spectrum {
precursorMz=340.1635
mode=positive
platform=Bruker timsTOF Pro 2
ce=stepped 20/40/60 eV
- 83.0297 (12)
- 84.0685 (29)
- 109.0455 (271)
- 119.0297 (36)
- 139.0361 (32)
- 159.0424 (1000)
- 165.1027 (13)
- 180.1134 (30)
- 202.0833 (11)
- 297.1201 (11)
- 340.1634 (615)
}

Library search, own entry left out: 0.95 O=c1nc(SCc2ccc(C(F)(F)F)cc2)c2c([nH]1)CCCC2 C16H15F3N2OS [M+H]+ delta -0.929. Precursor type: [M+H]+. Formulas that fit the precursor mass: C17H20F3N3O (+1.1 ppm), C16H31Cl2NS (+2.4 ppm), C17H23F2N3S (-5.5 ppm), C12H23F2N5O2S (+6.4 ppm), C14H29NO4S2 (+7.1 ppm); 45 CHNOPSFCl formulas within 10 ppm. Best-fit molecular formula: C17H20F3N3O. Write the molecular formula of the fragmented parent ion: C17H21F3N3O+. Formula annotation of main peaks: 180.1134 C9H14N3O+; 159.0424 C8H6F3+. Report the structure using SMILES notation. CC(C)(C#N)C(=O)N1CCN(Cc2ccc(C(F)(F)F)cc2)CC1. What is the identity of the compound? 2,2-dimethyl-3-oxo-3-(4-{[4-(trifluoromethyl)phenyl]methyl}piperazin-1-yl)propanenitrile.
